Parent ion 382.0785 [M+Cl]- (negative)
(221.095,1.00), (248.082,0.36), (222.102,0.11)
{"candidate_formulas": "C20H17N3OS (-0.4 ppm), C14H16F3N3O4 (-0.6 ppm), C9H19F2N5O5S (+4.6 ppm); 39 CHNOPSFCl formulas within 5 ppm", "formula": "C20H17N3OS", "fragments": "248.082 C15H10N3O-; 221.095 C14H11N3-", "groups": "amide, benzene ring, thiophene, imidazole", "smiles": "Cc1ccc2nc(-c3ccc(NC(=O)Cc4cccs4)cc3)[nH]c2c1", "instrument": "Orbitrap ID-X", "collision_energy": "NCE 60"}
